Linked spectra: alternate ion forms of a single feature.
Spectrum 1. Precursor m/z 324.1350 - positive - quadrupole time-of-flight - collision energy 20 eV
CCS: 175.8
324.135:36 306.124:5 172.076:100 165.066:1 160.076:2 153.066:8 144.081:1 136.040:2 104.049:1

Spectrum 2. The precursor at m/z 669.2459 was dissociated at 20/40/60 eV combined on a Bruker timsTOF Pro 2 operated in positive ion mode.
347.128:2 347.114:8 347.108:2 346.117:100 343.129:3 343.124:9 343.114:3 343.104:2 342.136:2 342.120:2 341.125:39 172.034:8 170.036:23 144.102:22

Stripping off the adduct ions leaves 323.1277 from 324.1350 as [M+H]+; 323.1283 from 669.2459 as [2M+Na]+.
1. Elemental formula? C18H17N3O3
2. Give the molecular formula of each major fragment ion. from the [M+H]+ precursor, 306.124 C18H16N3O2+, 172.076 C11H10NO+, 153.066 C7H9N2O2+
3. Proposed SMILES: COc1cccc(C(=O)NCCc2coc(-c3ccccc3)n2)n1
